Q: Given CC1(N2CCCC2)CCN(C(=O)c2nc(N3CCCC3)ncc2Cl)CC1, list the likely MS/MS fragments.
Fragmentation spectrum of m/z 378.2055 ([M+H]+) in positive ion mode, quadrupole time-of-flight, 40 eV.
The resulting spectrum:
dominant, 30-100%	182.048 / 239.071
intermediate, 5-30%	72.082 / 81.071 / 210.044 / 227.070 / 307.133
minor, 0-5%	79.055 / 84.081 / 140.002 / 184.064
